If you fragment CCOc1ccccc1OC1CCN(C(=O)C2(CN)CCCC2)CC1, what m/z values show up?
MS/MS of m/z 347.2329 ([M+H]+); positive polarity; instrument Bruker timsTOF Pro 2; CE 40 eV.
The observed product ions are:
strong (>30%): 84.081 [C5H10N+]
medium (5-30%): 69.070 [C5H9+] 81.070 [C6H9+] 97.065 [C6H9O+] 98.097 [C6H12N+] 222.149 [C13H20NO2+] 330.207 [C20H28NO3+]
weak (<5%): 111.045 [C6H7O2+]
